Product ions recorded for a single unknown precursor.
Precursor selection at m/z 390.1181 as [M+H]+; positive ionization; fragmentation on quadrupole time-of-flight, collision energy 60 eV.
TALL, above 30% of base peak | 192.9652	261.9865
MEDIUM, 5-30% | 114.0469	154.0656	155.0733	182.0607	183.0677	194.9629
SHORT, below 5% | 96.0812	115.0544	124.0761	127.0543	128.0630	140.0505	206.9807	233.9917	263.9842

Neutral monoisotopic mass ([M+H]+): 390.1181 - 1.0073 = 389.1108 Da
The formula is C19H24BrN3O (+1.4 ppm, RDBE 9).
Taking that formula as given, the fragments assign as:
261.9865 C12H9BrNO+, loss of C7H16N2
183.0677 C12H9NO+, loss of C7H16BrN2
182.0607 C12H8NO+, loss of C7H17BrN2
155.0733 C11H9N+, loss of C8H16BrN2O
154.0656 C11H8N+, loss of C8H17BrN2O
Likely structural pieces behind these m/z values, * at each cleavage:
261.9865 *C(=O)c1ccc(-c2ccccc2Br)n1C
183.0677 *C(=O)c1ccc(-c2ccccc2*)n1C
182.0607 *C(=O)c1ccc(-c2ccccc2*)n1C
155.0733 *c1ccccc1-c1ccc(*)n1C
The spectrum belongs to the C19H24BrN3O compound CNCC1CCCN(C(=O)c2ccc(-c3ccccc3Br)n2C)C1.
